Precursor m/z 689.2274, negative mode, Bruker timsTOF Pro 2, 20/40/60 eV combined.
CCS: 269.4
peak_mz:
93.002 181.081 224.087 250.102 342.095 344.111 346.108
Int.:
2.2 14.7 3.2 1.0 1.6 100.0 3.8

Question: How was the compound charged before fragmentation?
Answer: [2M-H]-
Question: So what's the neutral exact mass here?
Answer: 345.1181
Question: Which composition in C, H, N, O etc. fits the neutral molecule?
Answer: C14H23N3O3S2
Question: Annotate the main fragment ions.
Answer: 344.111 C14H22N3O3S2-, 224.087 C10H14N3OS-, 181.081 C9H13N2S-
Question: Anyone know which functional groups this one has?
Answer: sulfone, urea, thiazole
Question: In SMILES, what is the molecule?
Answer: CCS(=O)(=O)CCNC(=O)Nc1ncc(C2CCCCC2)s1
Question: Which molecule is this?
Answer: 1-(5-cyclohexyl-1,3-thiazol-2-yl)-3-[2-(ethanesulfonyl)ethyl]urea
